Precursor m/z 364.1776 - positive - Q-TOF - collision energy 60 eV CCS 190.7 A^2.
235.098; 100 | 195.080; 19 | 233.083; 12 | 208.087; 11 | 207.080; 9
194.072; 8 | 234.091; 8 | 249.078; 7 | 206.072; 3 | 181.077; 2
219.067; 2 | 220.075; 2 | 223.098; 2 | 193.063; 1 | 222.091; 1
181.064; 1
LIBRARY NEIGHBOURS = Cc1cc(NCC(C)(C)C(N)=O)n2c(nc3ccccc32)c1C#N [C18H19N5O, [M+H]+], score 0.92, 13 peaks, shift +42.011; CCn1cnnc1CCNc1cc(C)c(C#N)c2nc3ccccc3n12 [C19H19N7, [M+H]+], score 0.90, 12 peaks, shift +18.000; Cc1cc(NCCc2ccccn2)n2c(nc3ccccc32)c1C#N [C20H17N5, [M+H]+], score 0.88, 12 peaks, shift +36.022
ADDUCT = [M+H]+
FORMULA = C20H21N5O2
SMILES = Cc1cc(NCC2(C(N)=O)CCOCC2)n2c(nc3ccccc32)c1C#N
